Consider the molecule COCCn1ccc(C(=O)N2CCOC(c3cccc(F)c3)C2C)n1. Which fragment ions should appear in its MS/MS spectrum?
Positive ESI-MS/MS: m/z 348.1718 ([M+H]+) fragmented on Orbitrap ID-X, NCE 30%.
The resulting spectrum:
strong (>30%): 153.066 171.076 178.103 196.108
medium (5-30%): 187.050 197.092 348.172
